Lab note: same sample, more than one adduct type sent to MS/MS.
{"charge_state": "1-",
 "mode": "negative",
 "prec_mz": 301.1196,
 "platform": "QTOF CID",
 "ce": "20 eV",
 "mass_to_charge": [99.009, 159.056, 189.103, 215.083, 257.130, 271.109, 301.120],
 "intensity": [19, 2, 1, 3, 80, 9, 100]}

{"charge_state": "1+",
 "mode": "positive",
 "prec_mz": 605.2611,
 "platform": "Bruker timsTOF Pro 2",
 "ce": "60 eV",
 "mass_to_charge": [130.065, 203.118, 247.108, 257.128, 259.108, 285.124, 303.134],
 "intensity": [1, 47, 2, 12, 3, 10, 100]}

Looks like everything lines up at 302.1269 from 301.1196 as [M-H]-, 302.1269 from 605.2611 as [2M+H]+ neutral.
Question: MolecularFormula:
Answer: C16H18N2O4
Question: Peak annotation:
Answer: from the [M-H]- precursor, 271.109 C15H15N2O3-, 257.130 C15H17N2O2-, 99.009 C4H3O3-
Question: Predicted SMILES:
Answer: O=C(O)C1CC(=O)N(c2cccc(N3CCCCC3=O)c2)C1
